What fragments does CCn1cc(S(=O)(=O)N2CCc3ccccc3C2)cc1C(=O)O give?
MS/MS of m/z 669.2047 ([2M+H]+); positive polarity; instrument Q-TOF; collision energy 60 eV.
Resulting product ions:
132.0811 246 C9H10N+ | 138.0554 36 C7H8NO2+ | 154.0498 207 | 202.0174 1000 C7H8NO4S+ | 306.0794 21 C15H16NO4S+
